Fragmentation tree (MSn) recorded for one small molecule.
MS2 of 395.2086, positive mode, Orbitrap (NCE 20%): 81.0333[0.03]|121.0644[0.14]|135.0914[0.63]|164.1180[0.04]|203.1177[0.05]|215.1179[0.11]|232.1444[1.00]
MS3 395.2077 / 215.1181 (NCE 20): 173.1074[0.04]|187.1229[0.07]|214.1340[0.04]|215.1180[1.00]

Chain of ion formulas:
C22H27N4O3+, minus C9H12N2O2 gives C13H15N2O+
{"adduct": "[M+H]+", "formula": "C22H26N4O3", "smiles": "COc1ccc(CNC(=O)N(Cc2ccco2)Cc2nn(C)c3c2CCC3)cc1"}
